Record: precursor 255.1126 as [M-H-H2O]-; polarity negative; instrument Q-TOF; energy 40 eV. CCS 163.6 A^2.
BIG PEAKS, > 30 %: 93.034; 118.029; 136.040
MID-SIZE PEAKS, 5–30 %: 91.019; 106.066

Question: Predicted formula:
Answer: C15H18N2O3
Question: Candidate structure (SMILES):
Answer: CC(=O)N1CC(C(=O)NC2CCc3c(O)cccc32)C1
